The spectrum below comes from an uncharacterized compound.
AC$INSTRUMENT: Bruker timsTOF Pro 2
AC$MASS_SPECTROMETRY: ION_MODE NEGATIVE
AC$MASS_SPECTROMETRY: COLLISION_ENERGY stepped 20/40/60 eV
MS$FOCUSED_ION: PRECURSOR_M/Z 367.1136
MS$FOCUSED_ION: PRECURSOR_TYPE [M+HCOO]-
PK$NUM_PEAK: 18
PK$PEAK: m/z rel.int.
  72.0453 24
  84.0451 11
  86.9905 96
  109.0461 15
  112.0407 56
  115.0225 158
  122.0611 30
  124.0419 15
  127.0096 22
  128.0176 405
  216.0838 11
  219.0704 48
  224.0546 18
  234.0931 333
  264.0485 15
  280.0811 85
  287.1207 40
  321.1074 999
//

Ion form [M+HCOO]-; neutral M computed as 367.1136 - 44.9982 = 322.1154.
formula_candidates=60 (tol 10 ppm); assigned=C16H19FN2O2S; error=+0.8 ppm; rdbe=8
How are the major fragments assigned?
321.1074 C16H18FN2O2S-, loss of formic acid from the adduct (CH2O2)
128.0176 C5H6NOS-, loss of C12H14FNO3
115.0225 C5H7OS-, loss of C12H13FN2O3
86.9905 C3H3OS-, loss of C14H17FN2O3
Here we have N-[2-(4-fluorophenyl)ethyl]-2-{[(3-methyl-1,2-oxazol-5-yl)methyl]sulfanyl}propanamide, C16H19FN2O2S, whose SMILES is Cc1cc(CSC(C)C(=O)NCCc2ccc(F)cc2)on1.
